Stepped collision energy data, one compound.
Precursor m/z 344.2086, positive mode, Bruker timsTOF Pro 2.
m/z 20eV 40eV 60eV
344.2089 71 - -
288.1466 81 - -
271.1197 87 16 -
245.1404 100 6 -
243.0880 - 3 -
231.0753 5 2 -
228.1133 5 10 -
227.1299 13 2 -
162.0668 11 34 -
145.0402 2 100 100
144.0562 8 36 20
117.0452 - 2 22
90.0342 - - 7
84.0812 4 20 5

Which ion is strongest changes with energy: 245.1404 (C13H17N4O+) at the low end, 145.0402 (C8H5N2O+) at the high end.
1. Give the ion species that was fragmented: [M+H]+
2. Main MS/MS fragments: 288.1466 C14H18N5O2+, 271.1197 C14H15N4O2+, 245.1404 C13H17N4O+, 227.1299 C13H15N4+, 162.0668 C8H8N3O+, 145.0402 C8H5N2O+, 144.0562 C8H6N3+, 117.0452 C7H5N2+
3. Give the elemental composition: C18H25N5O2
4. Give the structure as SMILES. CC(C)(C)NC(=O)N1CCC(NC(=O)c2cn3ccccc3n2)CC1
